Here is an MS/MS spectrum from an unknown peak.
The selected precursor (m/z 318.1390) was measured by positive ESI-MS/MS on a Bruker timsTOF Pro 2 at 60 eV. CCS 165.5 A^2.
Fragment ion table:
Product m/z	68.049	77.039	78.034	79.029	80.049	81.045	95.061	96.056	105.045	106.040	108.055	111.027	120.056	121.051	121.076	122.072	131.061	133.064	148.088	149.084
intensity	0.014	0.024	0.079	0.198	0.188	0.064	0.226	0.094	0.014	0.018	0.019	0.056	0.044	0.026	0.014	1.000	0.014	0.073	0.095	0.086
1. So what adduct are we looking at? [M+H]+
2. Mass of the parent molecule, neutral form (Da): 317.1310
3. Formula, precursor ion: C15H20N5OS+
4. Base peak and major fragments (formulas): 122.072 C6H8N3+; 95.061 C5H7N2+; 79.029 C4H3N2+
5. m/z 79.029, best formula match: C4H3N2+
6. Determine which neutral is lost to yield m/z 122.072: C9H12N2OS
7. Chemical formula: C15H19N5OS
8. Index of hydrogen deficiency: 9
9. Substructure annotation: aniline nitrogen; urea; piperazine; thiophene; pyrimidine
10. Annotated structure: O=C(NCCc1cccs1)N1CCN(c2ncccn2)CC1
11. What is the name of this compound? 4-(pyrimidin-2-yl)-N-[2-(thiophen-2-yl)ethyl]piperazine-1-carboxamide
